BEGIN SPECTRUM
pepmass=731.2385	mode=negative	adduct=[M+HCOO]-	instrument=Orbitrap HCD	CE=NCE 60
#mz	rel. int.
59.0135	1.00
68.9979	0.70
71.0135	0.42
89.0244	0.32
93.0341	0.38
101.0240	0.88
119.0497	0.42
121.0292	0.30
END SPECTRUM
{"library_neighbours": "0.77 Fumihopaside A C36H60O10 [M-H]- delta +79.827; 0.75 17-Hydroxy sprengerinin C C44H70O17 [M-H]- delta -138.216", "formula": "C31H42O17", "diagnostic_ions": "59.0135 = acetate or sugar cross-ring ion", "class": "Lipids and lipid-like molecules / Saccharolipids", "smiles": "CC=C1C(OC2OC(CO)C(O)C(O)C2O)OC=C(C(=O)OC)C1CC(=O)OCC1OC(OCCc2ccc(O)cc2)C(O)C(O)C1O", "name": "Nuezhenide", "reported_from": "Ligustrum lucidum, Ligustrum japonicum, Syringa vulgaris, among others"}
